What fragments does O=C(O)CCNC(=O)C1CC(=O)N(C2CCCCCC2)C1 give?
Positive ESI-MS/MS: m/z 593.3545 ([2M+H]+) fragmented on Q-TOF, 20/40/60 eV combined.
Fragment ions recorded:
dominant (30-100%): 201.088 / 297.181 | intermediate (5-30%): 126.128 / 154.052 / 183.077
Collision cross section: 238.6
